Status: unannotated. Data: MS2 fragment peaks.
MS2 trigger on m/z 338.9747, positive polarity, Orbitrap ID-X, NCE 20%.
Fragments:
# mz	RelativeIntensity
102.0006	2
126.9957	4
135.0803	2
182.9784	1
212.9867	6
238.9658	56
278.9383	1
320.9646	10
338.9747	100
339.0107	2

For [M+H]+ the neutral molecule weighs 338.9747 - 1.0073 = 337.9674.
Accurate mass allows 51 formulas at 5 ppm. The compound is C14H8Cl2N2O2S (-2.8 ppm, 11 rings plus double bonds).
Fragments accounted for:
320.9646 C14H7Cl2N2OS+, loss of water (H2O)
238.9658 C11H5Cl2O2+, loss of C3H4N2S
212.9867 C10H7Cl2O+, loss of C4H2N2OS
126.9957 C4H3N2OS+, loss of C10H6Cl2O
Interpreted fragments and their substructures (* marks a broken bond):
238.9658 *C(=O)c1ccc(-c2ccc(Cl)cc2Cl)o1
212.9867 *c1ccc(-c2ccc(Cl)cc2Cl)o1
126.9957 *C(=O)Nc1nccs1
What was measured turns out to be O=C(Nc1nccs1)c1ccc(-c2ccc(Cl)cc2Cl)o1, i.e. C14H8Cl2N2O2S.
Isomers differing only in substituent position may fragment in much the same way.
